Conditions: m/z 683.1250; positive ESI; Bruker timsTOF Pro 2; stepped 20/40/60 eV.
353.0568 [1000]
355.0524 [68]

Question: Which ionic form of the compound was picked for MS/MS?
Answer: [2M+Na]+
Question: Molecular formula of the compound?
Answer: C16H14N2O4S
Question: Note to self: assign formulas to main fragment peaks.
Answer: 353.0568 C16H14N2NaO4S+
